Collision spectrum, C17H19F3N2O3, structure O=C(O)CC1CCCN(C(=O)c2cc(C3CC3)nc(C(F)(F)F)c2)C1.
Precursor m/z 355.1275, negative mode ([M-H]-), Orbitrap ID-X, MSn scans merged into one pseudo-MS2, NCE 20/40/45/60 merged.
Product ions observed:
355.1268,1000
311.1373,55
251.1187,73
230.0427,40
186.0530,935
165.0391,21
124.0766,49
68.9953,29
41.9981,39
